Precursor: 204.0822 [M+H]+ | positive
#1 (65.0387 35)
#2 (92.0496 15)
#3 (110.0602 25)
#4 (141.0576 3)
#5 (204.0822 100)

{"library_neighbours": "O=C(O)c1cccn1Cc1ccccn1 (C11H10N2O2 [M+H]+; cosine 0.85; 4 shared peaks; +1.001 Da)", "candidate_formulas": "C4H12ClF2N5 (0.0 ppm), C12H10FNO (+1.4 ppm), C9H11F2NO2 (-4.2 ppm)", "formula": "C12H10FNO", "fragments": "110.0602 C6H8NO+; 92.0496 C6H6N+", "class": "Organoheterocyclic compounds > Pyridines and derivatives > Hydropyridines", "smiles": "Cc1ccc(=O)n(-c2cccc(F)c2)c1", "name": "Fluorofenidone", "instrument": "Orbitrap ID-X, MSn scans merged into one pseudo-MS2", "collision_energy": "merged NCE 15/20/40/60"}
